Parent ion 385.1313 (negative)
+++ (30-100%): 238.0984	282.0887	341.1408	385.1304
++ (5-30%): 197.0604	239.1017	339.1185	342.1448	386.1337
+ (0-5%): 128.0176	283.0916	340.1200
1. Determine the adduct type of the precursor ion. [M-H]-
2. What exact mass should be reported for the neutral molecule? 386.1379
3. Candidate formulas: C22H18N4O3 (+1.8 ppm), C15H26F3N2O2PS (-4.9 ppm), C17H26F4OS2 (+6.4 ppm); 124 CHNOPSFCl formulas within 10 ppm
4. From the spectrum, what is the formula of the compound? C22H18N4O3
5. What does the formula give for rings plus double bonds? 16
6. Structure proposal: C1C(C(=O)O)CCC1c1nc2ccccc2c2nc(=O)c(-c3ccccc3)nn12
7. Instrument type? Bruker timsTOF Pro 2
8. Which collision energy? 20 eV
9. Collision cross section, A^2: 196.0
